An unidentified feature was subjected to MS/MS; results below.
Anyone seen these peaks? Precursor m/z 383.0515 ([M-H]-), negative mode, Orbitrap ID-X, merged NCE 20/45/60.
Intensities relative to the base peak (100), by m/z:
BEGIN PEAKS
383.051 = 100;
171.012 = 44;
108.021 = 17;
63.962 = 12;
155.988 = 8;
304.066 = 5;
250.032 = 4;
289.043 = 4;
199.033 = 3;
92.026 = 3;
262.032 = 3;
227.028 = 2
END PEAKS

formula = C19H16N2O3S2
smiles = COc1ccc(S(=O)(=O)Nc2cc(-c3csc(C#N)c3)ccc2C)cc1
